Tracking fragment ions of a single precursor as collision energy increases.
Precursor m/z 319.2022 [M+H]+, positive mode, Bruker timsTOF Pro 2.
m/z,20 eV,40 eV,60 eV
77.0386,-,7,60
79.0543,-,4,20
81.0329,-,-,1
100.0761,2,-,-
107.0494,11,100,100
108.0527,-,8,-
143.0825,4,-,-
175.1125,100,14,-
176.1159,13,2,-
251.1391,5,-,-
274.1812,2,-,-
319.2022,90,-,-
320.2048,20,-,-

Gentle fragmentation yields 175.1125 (C12H15O+) as the main ion, while stronger fragmentation makes 107.0494 (C7H7O+) the main ion.
fragments: 175.1125 C12H15O+; 107.0494 C7H7O+; 79.0543 C6H7+; 77.0386 C6H5+
formula: C18H26N2O3
smiles: CC1CN(Cc2cccc(OC3CCCC3)c2)CC(C(N)=O)O1
